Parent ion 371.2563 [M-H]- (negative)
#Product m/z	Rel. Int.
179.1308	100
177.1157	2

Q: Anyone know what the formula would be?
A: C20H32N6O
Q: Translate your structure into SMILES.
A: C1CN(C(=O)Cc2c(C)nn(CC(C)C)c2C)CCC1c1n[nH]c(CC)n1
Q: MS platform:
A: Bruker timsTOF Pro 2
Q: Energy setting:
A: 40 eV
Q: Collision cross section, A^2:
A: 204.3
